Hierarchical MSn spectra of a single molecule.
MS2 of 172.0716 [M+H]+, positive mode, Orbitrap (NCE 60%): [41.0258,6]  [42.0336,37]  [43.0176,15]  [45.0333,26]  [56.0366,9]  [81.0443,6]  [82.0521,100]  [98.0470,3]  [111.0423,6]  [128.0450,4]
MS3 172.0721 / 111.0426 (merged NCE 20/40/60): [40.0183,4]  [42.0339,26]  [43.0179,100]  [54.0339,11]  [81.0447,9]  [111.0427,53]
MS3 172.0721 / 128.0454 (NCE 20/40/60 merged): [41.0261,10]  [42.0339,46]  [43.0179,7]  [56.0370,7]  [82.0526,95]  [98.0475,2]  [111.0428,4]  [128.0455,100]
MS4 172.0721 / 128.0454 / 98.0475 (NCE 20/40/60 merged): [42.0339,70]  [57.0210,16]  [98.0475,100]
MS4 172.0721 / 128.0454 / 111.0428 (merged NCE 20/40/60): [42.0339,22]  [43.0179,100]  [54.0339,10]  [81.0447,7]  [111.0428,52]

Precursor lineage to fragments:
C6H10N3O3+, minus C2H5O2 gives C4H5N3O+
C6H10N3O3+, minus C2H4O gives C4H6N3O2+, minus NO gives C4H6N2O+
C6H10N3O3+, minus C2H4O gives C4H6N3O2+, minus HO gives C4H5N3O+
Determine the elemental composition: C6H9N3O3
Which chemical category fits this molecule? Imidazoles
Proposed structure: OCCn1c([N+](=O)[O-])cnc1C
Which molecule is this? metronidazole
